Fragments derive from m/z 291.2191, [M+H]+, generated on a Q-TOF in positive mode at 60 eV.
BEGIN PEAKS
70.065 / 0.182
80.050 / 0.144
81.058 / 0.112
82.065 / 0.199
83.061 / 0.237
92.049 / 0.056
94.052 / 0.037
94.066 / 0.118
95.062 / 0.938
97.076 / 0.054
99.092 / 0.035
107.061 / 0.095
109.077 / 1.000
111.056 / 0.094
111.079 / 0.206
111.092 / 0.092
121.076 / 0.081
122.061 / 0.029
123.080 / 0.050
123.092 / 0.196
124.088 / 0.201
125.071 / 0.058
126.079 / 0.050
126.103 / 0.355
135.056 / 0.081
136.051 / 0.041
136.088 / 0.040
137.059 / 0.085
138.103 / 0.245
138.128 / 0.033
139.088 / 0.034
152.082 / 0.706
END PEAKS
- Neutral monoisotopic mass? 290.2107
- Based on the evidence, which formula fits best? C16H26N4O
- Please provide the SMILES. N(C(=O)CN(C1CCCC1)C1CC1)c1c(C)nn(C)c1C
